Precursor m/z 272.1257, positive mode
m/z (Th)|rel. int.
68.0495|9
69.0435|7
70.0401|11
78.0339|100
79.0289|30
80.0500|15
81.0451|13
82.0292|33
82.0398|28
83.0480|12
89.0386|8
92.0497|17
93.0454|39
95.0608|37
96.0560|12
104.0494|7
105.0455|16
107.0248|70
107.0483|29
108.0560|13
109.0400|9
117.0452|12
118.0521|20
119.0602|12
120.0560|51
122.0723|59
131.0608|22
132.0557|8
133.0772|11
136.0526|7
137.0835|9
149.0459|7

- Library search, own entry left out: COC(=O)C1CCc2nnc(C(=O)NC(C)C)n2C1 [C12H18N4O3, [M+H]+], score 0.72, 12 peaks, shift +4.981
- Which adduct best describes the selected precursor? [M+H]+
- Candidate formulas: C12H13N7O (+1.0 ppm), C9H14FN7O2 (-3.2 ppm), C17H15F2N (+4.3 ppm), C10H23FNO2PS (+4.8 ppm); 23 CHNOPSFCl formulas within 10 ppm
- Elemental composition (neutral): C12H13N7O
- Assigned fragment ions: 122.0723 C6H8N3+; 120.0560 C6H6N3+; 95.0608 C5H7N2+; 93.0454 C5H5N2+; 79.0289 C4H3N2+
- What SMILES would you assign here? Cc1noc2ncnc(N3CCCC3c3ncn[nH]3)c12
- MS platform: Bruker timsTOF Pro 2
- Which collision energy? 60 eV
- Collision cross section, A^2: 157.5
